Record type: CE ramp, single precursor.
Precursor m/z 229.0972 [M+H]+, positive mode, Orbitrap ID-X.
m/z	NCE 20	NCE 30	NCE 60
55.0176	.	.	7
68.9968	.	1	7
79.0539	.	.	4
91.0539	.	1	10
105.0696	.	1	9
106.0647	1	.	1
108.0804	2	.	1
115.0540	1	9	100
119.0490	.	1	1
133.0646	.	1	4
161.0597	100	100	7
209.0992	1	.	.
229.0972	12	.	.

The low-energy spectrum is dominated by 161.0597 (C10H9O2+), the high-energy spectrum by 115.0540 (C9H7+).
{"fragments": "161.0597 C10H9O2+; 115.0540 C9H7+; 91.0539 C7H7+", "formula": "C13H12N2O2", "smiles": "O=C(O)C=Cc1ccc(Cn2ccnc2)cc1", "name": "ozagrel"}
